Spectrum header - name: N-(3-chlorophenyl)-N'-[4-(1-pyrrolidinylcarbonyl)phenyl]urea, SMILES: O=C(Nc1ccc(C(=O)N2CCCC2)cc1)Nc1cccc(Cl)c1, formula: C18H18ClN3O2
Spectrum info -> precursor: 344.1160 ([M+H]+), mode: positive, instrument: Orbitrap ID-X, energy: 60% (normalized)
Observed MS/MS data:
strong (>30%): 120.044 [C7H6NO+] 146.023 [C8H4NO2+]
medium (5-30%): 55.054 [C4H7+] 92.049 [C6H6N+] 98.060 [C5H8NO+] 217.097 [C12H13N2O2+]
